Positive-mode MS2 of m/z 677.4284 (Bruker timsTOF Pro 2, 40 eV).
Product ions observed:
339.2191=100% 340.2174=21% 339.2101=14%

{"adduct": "[2M+H]+", "neutral_mass": "338.2107", "formula": "C20H26N4O", "precursor_ion": "C40H53N8O2+", "rdbe": "10"}
